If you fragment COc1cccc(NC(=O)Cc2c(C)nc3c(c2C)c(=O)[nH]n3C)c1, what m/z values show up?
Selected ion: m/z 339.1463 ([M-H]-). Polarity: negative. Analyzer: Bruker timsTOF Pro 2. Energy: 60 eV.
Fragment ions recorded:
|Product m/z|Abundance|
|---|---|
|107.0358|6|
|122.0629|10|
|132.0478|7|
|175.0751|100|
Collision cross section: 190.2
